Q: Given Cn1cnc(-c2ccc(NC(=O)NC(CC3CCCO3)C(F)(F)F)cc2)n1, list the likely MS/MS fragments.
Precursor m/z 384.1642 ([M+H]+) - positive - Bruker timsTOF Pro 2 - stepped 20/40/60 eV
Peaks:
201.078 100
184.095 31
175.098 25
98.022 18
384.165 11
166.084 8
173.083 7
145.040 6
149.058 2
138.053 2
Ion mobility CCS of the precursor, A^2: 199.6
